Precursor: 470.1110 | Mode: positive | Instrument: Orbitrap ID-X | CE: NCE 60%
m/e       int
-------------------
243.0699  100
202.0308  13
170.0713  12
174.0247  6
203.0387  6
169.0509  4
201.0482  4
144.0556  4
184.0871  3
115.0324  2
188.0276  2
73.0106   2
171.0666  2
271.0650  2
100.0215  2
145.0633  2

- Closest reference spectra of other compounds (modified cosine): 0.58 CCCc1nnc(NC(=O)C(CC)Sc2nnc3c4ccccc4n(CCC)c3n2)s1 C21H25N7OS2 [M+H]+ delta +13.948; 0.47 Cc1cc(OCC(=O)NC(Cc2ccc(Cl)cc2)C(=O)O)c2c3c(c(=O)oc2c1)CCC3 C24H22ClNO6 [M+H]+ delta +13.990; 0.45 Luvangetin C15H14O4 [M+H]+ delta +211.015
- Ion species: [M+H]+
- Formula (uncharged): C25H19N5OS2
- Annotate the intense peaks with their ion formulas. 243.0699 C12H11N4S+; 203.0387 C9H7N4S+; 202.0308 C9H6N4S+; 169.0509 C9H5N4+
- Identify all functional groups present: amide; thioether; benzene ring; indole
- Compound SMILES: CCC(Sc1nnc2c(n1)[nH]c1ccccc12)C(=O)N1c2ccccc2Sc2ccccc21
- Which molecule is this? inauhzin
